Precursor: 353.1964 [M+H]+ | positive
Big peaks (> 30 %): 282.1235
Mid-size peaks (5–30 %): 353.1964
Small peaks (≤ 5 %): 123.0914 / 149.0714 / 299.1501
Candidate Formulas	C17H28ClF3N2 (-0.5 ppm), C15H24F4N4O (+1.4 ppm), C20H24N4O2 (-2.3 ppm), C13H29FN6S2 (+3.4 ppm), C18H23F3N4 (+4.7 ppm); 21 CHNOPSFCl formulas within 5 ppm
Formula	C20H24N4O2
Fragments	299.1501 C16H19N4O2+, 282.1235 C16H16N3O2+, 149.0714 C8H9N2O+
Smiles	Cc1ccc(C(=O)NCC2CC2)cc1NC(=O)c1cnn2c1CCCC2
Instrument	Orbitrap ID-X
Collision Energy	20% (normalized)
